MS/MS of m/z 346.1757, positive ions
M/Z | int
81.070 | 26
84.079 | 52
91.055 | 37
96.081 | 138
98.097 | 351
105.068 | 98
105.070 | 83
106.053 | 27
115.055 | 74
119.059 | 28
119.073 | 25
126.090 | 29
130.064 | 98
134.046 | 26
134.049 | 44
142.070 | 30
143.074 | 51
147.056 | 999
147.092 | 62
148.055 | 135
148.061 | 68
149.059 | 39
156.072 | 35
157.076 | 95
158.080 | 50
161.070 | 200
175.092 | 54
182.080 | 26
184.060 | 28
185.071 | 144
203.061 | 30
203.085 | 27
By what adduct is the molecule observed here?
[M+H]+
exact_mass_neutral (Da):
345.1689
Top-ranked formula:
C18H23N3O4
Which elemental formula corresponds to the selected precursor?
C18H24N3O4+
Motif-indicating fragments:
91.055 = benzyl/tropylium; 84.079 = tetrahydropyridinium (piperidine type)
Which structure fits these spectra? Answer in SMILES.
CC1CC(C(=O)O)CN(C(=O)CCCc2ccc3[nH]c(=O)[nH]c3c2)C1
Instrument:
Bruker timsTOF Pro 2
Which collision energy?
60 eV
Collision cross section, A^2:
181.3
